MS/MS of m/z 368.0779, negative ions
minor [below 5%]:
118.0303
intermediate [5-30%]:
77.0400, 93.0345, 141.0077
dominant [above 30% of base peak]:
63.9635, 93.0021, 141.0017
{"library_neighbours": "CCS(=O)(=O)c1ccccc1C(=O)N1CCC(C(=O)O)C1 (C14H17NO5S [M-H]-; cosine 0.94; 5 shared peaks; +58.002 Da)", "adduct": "[M-H]-", "candidate_formulas": "C17H17F2NO4S (+1.5 ppm), C12H17F6NO3S (+5.0 ppm), C16H19NO7S (-8.3 ppm); 126 CHNOPSFCl formulas within 10 ppm", "formula": "C17H17F2NO4S", "smiles": "CCS(=O)(=O)c1ccccc1C(=O)NCc1ccc(OC(F)F)cc1", "instrument": "Bruker timsTOF Pro 2", "collision_energy": "60 eV", "ccs": "183.9"}
